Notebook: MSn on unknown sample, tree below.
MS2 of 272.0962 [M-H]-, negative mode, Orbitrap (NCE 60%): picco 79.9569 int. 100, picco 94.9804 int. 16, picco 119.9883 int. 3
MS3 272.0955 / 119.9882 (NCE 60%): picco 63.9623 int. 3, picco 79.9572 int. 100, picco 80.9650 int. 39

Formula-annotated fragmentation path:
C12H18NO4S-, minus C9H14NO gives C3H4O3S-
Formula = C12H19NO4S
Smiles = c1(C)cccc(N(CC)CC(O)CS(=O)(=O)O)c1
